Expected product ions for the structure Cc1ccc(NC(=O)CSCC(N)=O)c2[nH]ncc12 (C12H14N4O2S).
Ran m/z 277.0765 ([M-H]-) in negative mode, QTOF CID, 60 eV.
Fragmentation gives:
<pre>
117.0458[6]
118.0537[4]
119.0603[6]
129.0459[7]
131.0494[8]
144.0560[9]
145.0642[28]
146.0720[100]
156.0563[5]
171.0442[2]
172.0516[3]
184.0527[8]
</pre>
CCS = 173.5
